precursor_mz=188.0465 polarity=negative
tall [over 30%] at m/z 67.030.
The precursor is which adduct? [M-H]-. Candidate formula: C9H7N3O2. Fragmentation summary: 67.030 C3H3N2-. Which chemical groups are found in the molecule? carboxylic acid, pyridine, pyrazole. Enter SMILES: O=C(O)c1ccc(-n2cccn2)nc1. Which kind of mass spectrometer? Orbitrap ID-X. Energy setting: NCE 60%.
